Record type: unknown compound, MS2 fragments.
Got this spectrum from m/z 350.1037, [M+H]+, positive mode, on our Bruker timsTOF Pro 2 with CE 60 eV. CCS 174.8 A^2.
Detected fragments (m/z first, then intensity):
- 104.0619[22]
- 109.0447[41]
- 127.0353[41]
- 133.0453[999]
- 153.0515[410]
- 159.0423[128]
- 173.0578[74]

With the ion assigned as [M+H]+, the free molecule has mass 350.1037 - 1.0073 = 349.0964.
Accurate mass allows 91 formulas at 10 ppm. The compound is C15H18F3NO3S (+1.4 ppm, 6 rings plus double bonds).
Diagnostic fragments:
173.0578 C9H8F3+, loss of C6H11NO3S
159.0423 C8H6F3+, loss of C7H13NO3S
153.0515 C9H7F2+, loss of C6H12FNO3S
133.0453 C9H6F+, loss of C6H13F2NO3S
127.0353 C7H5F2+, loss of C8H14FNO3S
109.0447 C7H6F+, loss of C8H13F2NO3S
Observed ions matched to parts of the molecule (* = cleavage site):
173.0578 *CCc1cccc(C(F)(F)F)c1
159.0423 *Cc1cccc(C(F)(F)F)c1
Answer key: N-(1,1-dioxo-1lambda6-thian-4-yl)-3-[3-(trifluoromethyl)phenyl]propanamide (C15H18F3NO3S); SMILES C(=O)(CCc1cccc(C(F)(F)F)c1)NC1CCS(=O)(=O)CC1
